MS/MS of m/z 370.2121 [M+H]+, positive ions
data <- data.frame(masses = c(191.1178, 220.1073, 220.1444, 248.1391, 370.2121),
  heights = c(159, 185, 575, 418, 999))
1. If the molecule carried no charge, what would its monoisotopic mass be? 369.2052
2. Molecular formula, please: C21H27N3O3
3. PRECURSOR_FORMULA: C21H28N3O3+
4. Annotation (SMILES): c1(C)ccc(C)cc1OCC(=O)N1CCC2CCC21c1nnc(C(C)C)o1
5. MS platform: Orbitrap ID-X
6. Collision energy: NCE 20
